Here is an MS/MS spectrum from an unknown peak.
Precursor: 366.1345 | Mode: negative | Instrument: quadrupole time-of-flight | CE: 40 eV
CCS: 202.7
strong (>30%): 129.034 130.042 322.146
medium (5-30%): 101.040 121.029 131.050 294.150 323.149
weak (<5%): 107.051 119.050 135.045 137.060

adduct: [M-H]-
neutral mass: 367.1420
formula: C21H21NO5
rdbe: 12
smiles: COc1cccc(C2CN(Cc3ccc4oc(C(=O)O)cc4c3)CCO2)c1
